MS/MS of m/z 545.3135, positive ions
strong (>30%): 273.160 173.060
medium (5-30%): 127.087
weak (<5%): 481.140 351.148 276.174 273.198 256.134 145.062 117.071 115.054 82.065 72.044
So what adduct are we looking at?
[2M+H]+
Computed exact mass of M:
272.1525
Predicted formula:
C16H20N2O2
Interpreted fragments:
273.160 C16H21N2O2+; 173.060 C11H9O2+; 127.087 C6H11N2O+
DBE:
8
Inferred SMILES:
C1C(CN)CCN1C(=O)c1oc2c(C)cccc2c1C
Common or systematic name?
1-[1-(3,7-dimethyl-1-benzofuran-2-carbonyl)pyrrolidin-3-yl]methanamine
MS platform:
Bruker timsTOF Pro 2
Energy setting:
20/40/60 eV combined
CCS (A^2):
227.6
